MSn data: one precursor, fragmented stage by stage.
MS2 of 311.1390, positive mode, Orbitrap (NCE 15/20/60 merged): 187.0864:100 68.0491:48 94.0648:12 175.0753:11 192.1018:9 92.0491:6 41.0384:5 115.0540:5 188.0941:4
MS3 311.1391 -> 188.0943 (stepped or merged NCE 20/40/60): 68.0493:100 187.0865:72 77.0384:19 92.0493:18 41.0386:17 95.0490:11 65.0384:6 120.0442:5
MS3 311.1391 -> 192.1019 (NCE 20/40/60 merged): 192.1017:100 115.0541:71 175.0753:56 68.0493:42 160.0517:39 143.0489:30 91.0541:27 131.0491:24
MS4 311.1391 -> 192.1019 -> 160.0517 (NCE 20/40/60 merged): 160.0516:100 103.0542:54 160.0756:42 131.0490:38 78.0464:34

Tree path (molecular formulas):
C18H19N2O3+ -(C7H7O2)-> C11H12N2O+
C18H19N2O3+ -(C7H5NO)-> C11H14NO2+ -(CH6N)-> C10H8O2+
{"adduct": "[M+H]+", "formula": "C18H18N2O3", "smiles": "c1ccc(OCC#CCNC(=O)Nc2ccccc2)c(OC)c1"}
